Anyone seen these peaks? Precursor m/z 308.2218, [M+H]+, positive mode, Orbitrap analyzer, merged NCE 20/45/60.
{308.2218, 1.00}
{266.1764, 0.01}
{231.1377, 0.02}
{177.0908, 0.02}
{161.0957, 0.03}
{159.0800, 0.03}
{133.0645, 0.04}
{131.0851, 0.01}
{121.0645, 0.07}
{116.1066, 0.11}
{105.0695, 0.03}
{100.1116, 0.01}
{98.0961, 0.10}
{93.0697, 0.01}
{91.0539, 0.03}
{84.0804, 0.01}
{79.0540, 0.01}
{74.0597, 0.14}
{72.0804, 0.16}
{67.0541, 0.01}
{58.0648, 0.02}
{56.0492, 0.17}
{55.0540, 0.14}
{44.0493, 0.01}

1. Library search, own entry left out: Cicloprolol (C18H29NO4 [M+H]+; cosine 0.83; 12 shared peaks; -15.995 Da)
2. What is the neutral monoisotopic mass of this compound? 307.2147
3. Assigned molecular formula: C18H29NO3
4. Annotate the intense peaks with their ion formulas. 116.1066 C6H14NO+; 74.0597 C3H8NO+; 72.0804 C4H10N+; 56.0492 C3H6N+; 55.0540 C4H7+
5. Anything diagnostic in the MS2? 91.0539 = benzyl/tropylium
6. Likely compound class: Tyrosols and derivatives
7. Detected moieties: alcohol, secondary amine, benzene ring
8. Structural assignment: CC(C)NCC(O)COc1ccc(CCOCC2CC2)cc1
9. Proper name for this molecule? Levobetaxolol
